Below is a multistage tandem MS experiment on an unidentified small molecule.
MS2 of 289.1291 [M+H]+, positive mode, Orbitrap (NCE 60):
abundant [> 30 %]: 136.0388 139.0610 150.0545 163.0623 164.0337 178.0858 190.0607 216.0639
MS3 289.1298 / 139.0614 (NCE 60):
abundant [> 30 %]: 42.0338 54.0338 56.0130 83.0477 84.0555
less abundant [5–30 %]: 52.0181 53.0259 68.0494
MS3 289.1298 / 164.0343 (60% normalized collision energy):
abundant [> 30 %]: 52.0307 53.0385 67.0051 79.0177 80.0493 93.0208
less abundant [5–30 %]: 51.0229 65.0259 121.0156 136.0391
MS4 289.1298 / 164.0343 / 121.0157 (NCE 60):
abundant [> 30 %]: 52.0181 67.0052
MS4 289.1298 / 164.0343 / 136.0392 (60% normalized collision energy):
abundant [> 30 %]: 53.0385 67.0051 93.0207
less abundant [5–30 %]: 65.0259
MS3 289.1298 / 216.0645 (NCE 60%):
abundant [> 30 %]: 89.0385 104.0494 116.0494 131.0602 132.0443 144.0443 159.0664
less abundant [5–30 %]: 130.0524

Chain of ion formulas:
C14H17N4O3+, minus C9H10O2 gives C5H7N4O+
C14H17N4O3+, minus C6H11N3 gives C8H6NO3+, minus C2H3O gives C6H3NO2+
C14H17N4O3+, minus C6H11N3 gives C8H6NO3+, minus CO gives C7H6NO2+
Formula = C14H16N4O3
Smiles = COc1ccc2c(c1)N(C(=O)c1cnnn1C)CC(C)O2
